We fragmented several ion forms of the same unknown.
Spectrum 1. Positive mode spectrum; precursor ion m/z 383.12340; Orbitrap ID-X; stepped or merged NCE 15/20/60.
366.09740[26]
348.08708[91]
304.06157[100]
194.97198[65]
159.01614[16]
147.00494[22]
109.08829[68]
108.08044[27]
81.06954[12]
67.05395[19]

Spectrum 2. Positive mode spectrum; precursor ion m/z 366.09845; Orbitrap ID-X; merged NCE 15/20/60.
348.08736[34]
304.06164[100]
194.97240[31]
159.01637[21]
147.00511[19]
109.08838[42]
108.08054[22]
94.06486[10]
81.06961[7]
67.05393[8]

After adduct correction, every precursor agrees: 365.0896 from 383.12340 as [M+NH4]+, 365.0912 from 366.09845 as [M+H]+.
Question: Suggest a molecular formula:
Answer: C15H18F3NO4S
Question: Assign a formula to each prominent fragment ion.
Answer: from the [M+NH4]+ precursor, 348.08708 C15H17F3NO3S+; 304.06157 C13H13F3NO2S+; 194.97198 C6H2F3O2S+; 109.08829 C7H11N+; 108.08044 C7H10N+
Question: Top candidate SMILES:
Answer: CC(CC(=O)O)C1CCCN(S(=O)(=O)c2ccc(F)c(F)c2F)C1
